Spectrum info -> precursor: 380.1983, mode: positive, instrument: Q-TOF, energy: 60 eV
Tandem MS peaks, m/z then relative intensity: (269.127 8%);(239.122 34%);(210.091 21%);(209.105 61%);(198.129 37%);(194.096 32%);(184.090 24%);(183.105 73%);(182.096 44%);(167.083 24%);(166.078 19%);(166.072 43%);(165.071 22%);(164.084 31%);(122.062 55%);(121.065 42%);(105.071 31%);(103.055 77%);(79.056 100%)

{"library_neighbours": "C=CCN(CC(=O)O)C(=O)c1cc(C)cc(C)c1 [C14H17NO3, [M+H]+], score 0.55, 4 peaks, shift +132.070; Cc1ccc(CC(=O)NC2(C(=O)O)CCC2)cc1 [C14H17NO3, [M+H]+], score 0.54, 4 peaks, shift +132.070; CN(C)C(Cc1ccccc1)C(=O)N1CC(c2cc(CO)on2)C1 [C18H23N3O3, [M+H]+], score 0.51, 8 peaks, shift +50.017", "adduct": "[M+H]+", "candidate_formulas": "C16H27F2N3O5 (-2.3 ppm), C22H25N3O3 (+3.8 ppm), C14H26F5N3O3 (+4.2 ppm), C19H29ClF3NO (+5.4 ppm); 57 CHNOPSFCl formulas within 10 ppm", "formula": "C22H25N3O3", "groups": "aniline nitrogen, benzene ring", "smiles": "CC(Oc1ccccc1NCc1noc(C2CCOCC2)n1)c1ccccc1", "name": "N-{[5-(oxan-4-yl)-1,2,4-oxadiazol-3-yl]methyl}-2-(1-phenylethoxy)aniline"}
